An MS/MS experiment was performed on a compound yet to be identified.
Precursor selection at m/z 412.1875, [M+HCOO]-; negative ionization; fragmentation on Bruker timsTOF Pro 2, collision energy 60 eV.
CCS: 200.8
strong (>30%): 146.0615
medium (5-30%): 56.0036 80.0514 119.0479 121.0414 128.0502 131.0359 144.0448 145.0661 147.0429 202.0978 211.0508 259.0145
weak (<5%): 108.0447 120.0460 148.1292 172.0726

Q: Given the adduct [M+HCOO]-, what is the neutral mass? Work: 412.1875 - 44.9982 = 367.1893 Da.
Taking C21H25N3O3 from the 48 candidates at 10 ppm (-0.8 ppm error, RDBE 11).
Main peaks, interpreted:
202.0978 C11H12N3O-, loss of C11H14O4
146.0615 C9H8NO-, loss of C13H18N2O4
145.0661 C10H9O-, loss of C12H17N3O4
144.0448 C9H6NO-, loss of C13H20N2O4
128.0502 C9H6N-, loss of C13H20N2O5
121.0414 C6H5N2O-, loss of C16H21NO4
80.0514 C5H6N-, loss of C17H20N2O5
Which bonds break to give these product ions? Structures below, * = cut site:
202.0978 *NC1CCN(C(=O)c2ccncc2)CC1
146.0615 *NC(=O)CCc1ccccc1*
144.0448 *NC(=O)CCc1ccccc1*
121.0414 *N(*)C(=O)c1ccncc1
Solution: 3-(2-methoxyphenyl)-N-[1-(pyridine-4-carbonyl)piperidin-4-yl]propanamide (C21H25N3O3), SMILES n1ccc(C(=O)N2CCC(NC(=O)CCc3ccccc3OC)CC2)cc1.
